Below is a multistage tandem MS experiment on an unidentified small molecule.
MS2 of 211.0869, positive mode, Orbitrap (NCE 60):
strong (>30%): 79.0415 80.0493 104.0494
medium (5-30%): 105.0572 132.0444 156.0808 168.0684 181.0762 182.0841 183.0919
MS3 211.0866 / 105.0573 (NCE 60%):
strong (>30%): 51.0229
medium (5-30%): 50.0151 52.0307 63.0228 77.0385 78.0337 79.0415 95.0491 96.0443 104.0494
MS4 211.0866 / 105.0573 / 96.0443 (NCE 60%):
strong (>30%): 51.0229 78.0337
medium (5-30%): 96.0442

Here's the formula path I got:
C13H11N2O+, minus C6H4NO gives C7H7N+
ADDUCT	[M+H]+
FORMULA	C13H10N2O
SMILES	O=C(C=Cc1cccnc1)c1ccncc1
